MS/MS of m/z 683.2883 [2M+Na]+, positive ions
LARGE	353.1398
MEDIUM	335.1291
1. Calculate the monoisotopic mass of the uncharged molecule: 330.1492
2. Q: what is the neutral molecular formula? C17H19FN4O2
3. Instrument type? Bruker timsTOF Pro 2
4. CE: 60 eV
5. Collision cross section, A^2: 248.6
